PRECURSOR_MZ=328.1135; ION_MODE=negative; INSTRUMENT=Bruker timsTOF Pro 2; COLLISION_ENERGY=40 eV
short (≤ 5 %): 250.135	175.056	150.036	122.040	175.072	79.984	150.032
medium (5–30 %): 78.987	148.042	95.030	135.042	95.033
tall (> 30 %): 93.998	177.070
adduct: [M-H]-
formula: C14H20FN3O3S
smiles: CS(=O)(=O)N1CCC(CNC(=O)NCc2ccc(F)cc2)C1
